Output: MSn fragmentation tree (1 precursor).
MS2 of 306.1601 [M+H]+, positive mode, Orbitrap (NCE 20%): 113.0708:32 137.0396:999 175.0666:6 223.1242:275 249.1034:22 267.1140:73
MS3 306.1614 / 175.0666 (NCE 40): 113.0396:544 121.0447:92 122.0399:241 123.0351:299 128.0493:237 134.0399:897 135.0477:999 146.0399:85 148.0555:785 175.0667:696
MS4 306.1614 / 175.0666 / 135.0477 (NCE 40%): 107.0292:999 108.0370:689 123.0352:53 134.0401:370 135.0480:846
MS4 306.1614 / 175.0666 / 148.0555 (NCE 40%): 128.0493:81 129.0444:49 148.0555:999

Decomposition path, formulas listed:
C16H21FN3O2+, minus C6H13NO2 gives C10H8FN2+, minus C2H2N gives C8H6FN+
C16H21FN3O2+, minus C6H13NO2 gives C10H8FN2+, minus CHN gives C9H7FN+
FORMULA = C16H20FN3O2
SMILES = Cc1ccc(C(=O)N2CCN(C(=O)NC3CC3)CC2)cc1F
